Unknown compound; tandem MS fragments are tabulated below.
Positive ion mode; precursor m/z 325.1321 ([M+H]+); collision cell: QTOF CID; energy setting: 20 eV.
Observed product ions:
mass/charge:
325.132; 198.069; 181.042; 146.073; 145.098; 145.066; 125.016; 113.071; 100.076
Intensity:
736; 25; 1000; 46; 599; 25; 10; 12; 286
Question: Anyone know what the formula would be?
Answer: C16H21ClN2O3
Question: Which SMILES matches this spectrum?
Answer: c1cc(Cl)c2c(c1)C(NC(=O)C1CC(OC)CN1)CCCO2
